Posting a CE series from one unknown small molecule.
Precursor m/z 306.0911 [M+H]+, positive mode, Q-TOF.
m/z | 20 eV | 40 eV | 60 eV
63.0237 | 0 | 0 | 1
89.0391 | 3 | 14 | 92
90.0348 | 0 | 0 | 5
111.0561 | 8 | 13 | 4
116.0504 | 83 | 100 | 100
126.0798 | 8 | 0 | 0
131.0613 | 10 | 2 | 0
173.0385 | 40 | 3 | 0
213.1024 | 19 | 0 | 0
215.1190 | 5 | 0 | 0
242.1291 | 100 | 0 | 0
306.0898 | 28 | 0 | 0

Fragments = 116.0504 C8H6N+, 111.0561 C5H7N2O+, 89.0391 C7H5+
Formula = C14H15N3O3S
Smiles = CC(C)c1cc(NS(=O)(=O)Cc2ccc(C#N)cc2)no1
Name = 1-(4-cyanophenyl)-N-[5-(propan-2-yl)-1,2-oxazol-3-yl]methanesulfonamide
